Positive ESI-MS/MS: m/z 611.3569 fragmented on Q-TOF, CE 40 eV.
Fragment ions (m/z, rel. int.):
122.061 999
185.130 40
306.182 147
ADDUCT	[2M+H]+
NEUTRAL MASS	305.1739
FORMULA	C16H23N3O3
FRAGMENTS	306.182 C16H24N3O3+, 185.130 C9H17N2O2+, 122.061 C7H8NO+
RDBE	7
SMILES	CCc1[nH]ccc1C(=O)NC1CCC(=O)NC1C1CCCO1
